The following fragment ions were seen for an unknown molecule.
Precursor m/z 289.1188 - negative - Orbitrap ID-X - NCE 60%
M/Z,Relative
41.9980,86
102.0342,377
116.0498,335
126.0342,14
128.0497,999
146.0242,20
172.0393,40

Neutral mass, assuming [M-H]-: 289.1188 + 1.0073 = 290.1261 Da.
My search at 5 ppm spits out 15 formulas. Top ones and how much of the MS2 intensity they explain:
C9H19N6O3P +1.6 ppm, 46%
C15H18N2O4 -2.0 ppm, 99%
C16H19FN2S +2.7 ppm, 92%
C8H15FN8O3 +3.3 ppm, 99%
C6H17F3N8S +4.1 ppm, 93%
Result: C15H18N2O4 (-2.0 ppm, RDBE 8). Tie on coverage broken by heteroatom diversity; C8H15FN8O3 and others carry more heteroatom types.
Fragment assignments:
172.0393 C10H6NO2-, loss of C5H11NO2
128.0497 C9H6N-, loss of C6H11NO4
116.0498 C8H6N-, loss of C7H11NO4
102.0342 C7H4N-, loss of C8H13NO4
41.9980 CNO-, loss of C14H17NO3; cyanate
Fragment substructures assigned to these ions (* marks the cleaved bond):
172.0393 *C(Cc1ccc(C#N)cc1)C(=O)O
128.0497 *C(*)Cc1ccc(C#N)cc1
116.0498 *Cc1ccc(C#N)cc1
102.0342 *c1ccc(C#N)cc1
Best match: CC(C)(C)OC(=O)NC(Cc1ccc(C#N)cc1)C(=O)O [C15H18N2O4]
Record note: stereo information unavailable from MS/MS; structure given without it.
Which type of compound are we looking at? Carboxylic acids and derivatives
